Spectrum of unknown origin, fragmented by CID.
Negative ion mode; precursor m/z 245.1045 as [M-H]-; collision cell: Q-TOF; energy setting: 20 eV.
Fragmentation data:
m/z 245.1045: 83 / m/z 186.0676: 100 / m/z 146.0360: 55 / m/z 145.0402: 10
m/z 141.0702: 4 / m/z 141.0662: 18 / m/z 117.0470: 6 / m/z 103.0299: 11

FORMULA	C12H14N4O2
GROUPS	amide; nitrile; pyridine
SMILES	c1(C#N)ccc(C(=O)NC(C)(C)CC(N)=O)nc1
